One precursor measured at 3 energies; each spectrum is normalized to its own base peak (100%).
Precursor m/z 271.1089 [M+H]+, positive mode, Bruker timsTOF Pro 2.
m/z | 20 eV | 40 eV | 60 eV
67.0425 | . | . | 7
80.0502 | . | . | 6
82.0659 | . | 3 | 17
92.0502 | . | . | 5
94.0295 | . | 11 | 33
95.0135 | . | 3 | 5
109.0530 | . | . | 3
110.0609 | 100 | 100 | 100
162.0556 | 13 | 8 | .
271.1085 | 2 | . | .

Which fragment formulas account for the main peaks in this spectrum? 162.0556 C9H8NO2+; 110.0609 C6H8NO+; 94.0295 C5H4NO+; 82.0659 C5H8N+
Determine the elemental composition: C15H14N2O3
Enter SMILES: c1cc(OCc2nc(-c3ccco3)oc2C)cnc1C
